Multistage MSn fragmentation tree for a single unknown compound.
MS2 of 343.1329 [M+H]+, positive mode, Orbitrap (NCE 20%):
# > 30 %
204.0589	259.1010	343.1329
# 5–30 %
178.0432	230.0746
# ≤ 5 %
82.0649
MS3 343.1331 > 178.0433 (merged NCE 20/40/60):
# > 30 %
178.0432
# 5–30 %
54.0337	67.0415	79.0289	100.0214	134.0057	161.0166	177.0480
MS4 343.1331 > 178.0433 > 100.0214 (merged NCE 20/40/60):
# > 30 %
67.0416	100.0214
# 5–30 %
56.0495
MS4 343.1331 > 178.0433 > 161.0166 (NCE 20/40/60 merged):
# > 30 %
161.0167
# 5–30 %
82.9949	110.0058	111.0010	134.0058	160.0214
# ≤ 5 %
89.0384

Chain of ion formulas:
C16H19N6OS+ -(C8H11N3O)-> C8H8N3S+ -(H3N)-> C8H5N2S+
formula: C16H18N6OS
smiles: Cc1nc(CN2CCN(c3ccc(-c4cccs4)nn3)CC2)no1
